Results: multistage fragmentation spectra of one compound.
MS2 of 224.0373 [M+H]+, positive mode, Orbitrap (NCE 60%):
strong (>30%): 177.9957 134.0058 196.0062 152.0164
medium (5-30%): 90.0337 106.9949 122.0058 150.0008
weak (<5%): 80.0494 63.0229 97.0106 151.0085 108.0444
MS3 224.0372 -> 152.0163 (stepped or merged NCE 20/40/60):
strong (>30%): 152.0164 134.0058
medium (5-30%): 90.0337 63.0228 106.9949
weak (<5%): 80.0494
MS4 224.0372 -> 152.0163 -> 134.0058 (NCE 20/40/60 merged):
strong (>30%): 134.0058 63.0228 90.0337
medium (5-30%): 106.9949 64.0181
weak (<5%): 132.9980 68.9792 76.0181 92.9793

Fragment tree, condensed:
C10H10NO3S+ -(C3H4O2)-> C7H6NOS+ -(H2O)-> C7H4NS+
Top-ranked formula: C10H9NO3S
Best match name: 4-Ethoxythieno[2,3-b]pyridine-2-carboxylic acid
Give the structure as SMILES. CCOc1ccnc2sc(C(=O)O)cc12
